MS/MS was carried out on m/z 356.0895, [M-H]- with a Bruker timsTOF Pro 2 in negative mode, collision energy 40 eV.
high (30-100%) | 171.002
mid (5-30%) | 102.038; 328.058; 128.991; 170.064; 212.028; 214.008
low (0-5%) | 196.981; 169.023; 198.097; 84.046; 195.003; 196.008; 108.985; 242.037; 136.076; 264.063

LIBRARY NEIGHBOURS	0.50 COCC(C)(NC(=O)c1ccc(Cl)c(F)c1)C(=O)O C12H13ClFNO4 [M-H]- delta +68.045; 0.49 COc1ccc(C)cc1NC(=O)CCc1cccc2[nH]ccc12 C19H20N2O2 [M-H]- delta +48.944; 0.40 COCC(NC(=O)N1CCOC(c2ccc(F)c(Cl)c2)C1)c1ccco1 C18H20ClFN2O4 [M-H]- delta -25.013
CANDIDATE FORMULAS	C17H21ClFNO2S (+0.6 ppm), C12H16ClF4N5O (-3.3 ppm), C12H16ClN7O4 (+4.3 ppm), C10H18ClF2N7OS (+4.9 ppm), C11H21Cl2F4N3O (-8.4 ppm); 101 CHNOPSFCl formulas within 10 ppm
FORMULA	C17H21ClFNO2S
NEUTRAL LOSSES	C2H4 (ethylene) to 328.058
SMILES	CCSC1(CNC(=O)C2CCOC2c2ccc(Cl)c(F)c2)CC1
